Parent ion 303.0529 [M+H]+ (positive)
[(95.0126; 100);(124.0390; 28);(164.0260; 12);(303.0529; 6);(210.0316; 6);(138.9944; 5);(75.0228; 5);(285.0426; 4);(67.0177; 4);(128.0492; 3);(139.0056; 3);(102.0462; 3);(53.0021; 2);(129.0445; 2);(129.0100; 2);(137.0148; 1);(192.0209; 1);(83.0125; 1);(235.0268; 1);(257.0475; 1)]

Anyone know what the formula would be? C15H11ClN2O3. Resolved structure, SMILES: O=C(NCc1cc(-c2ccc(Cl)cc2)on1)c1ccco1. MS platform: Orbitrap ID-X, MSn scans merged into one pseudo-MS2. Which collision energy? merged NCE 20/30/40/60.
